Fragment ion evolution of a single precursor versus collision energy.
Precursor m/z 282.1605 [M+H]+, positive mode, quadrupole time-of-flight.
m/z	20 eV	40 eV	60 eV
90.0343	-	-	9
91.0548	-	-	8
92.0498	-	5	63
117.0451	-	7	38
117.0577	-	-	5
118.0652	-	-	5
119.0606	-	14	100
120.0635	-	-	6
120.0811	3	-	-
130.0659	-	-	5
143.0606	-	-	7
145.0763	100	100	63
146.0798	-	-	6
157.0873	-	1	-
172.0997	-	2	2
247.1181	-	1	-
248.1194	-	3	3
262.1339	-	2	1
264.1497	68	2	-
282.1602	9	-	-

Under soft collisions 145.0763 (C9H9N2+) leads; under hard collisions 119.0606 (C7H7N2+) leads.
{"fragments": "264.1497 C17H18N3+; 145.0763 C9H9N2+; 119.0606 C7H7N2+; 117.0451 C7H5N2+; 92.0498 C6H6N+", "formula": "C17H19N3O", "smiles": "Cc1ccc(CO)cc1NCc1cn2c(C)cccc2n1"}
